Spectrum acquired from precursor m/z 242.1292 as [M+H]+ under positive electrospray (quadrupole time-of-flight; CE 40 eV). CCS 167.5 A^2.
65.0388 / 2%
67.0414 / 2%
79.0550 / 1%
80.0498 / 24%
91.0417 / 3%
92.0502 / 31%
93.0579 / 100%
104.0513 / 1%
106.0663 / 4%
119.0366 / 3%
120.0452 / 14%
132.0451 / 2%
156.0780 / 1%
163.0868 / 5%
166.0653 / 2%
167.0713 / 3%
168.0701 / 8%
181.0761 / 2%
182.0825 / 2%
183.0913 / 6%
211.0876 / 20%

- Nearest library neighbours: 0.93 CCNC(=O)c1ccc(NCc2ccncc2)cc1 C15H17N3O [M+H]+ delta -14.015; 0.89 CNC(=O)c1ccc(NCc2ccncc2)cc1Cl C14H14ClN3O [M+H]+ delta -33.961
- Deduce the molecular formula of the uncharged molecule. C14H15N3O
- Tentative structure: CNC(=O)c1ccc(NCc2ccncc2)cc1
- Which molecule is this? N-methyl-4-{[(pyridin-4-yl)methyl]amino}benzamide
